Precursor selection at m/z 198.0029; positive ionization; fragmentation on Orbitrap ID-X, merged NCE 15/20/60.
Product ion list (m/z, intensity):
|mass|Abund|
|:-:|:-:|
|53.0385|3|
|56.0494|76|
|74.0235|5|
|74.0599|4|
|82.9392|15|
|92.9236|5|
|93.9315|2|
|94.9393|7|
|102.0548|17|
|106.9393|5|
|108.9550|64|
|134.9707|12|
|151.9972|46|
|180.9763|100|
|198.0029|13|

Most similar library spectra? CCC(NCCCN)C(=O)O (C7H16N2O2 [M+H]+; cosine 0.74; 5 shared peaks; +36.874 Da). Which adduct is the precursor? [M+H]+. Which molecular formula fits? C5H11NO2Se. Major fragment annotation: 180.9763 C5H9O2Se+, 108.9550 C2H5Se+, 56.0494 C3H6N+. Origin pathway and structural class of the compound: Amino acids and Peptides / Small peptides. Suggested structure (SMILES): C[Se]CCC(N)C(=O)O. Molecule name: L-selenomethionine.
